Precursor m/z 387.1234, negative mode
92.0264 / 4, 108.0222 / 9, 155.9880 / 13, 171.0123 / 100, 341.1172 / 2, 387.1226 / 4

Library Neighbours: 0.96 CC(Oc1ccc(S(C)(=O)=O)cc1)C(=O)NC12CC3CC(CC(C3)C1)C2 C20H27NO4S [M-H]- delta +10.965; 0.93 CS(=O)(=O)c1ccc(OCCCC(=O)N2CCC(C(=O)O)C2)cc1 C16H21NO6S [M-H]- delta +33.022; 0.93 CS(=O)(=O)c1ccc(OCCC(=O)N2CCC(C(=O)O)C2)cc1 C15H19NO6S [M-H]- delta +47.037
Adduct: [M+HCOO]-
Formula: C15H22N2O5S
Fragments: 171.0123 C7H7O3S-; 155.9880 C6H4O3S-; 92.0264 C6H4O-
Rdbe: 6
Smiles: CS(=O)(=O)c1ccc(OCCNC(=O)N2CCCC(O)C2)cc1
Instrument: Bruker timsTOF Pro 2
Collision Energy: stepped 20/40/60 eV
Ccs: 183.0
